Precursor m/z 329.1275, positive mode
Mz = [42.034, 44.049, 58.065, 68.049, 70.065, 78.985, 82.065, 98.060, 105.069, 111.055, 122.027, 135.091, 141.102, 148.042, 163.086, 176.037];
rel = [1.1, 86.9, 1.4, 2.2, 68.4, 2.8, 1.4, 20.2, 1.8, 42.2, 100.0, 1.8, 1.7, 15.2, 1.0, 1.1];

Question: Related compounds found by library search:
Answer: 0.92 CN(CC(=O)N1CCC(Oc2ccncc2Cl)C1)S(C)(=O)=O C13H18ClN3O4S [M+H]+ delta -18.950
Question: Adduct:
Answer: [M+H]+
Question: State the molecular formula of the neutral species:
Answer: C13H20N4O4S
Question: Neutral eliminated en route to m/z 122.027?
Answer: C10H13N3O2
Question: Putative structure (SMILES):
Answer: Cc1ccc(OC2CCN(C(=O)CN(C)S(C)(=O)=O)C2)nn1
Question: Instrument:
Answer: Orbitrap ID-X
Question: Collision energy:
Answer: 60% (normalized)
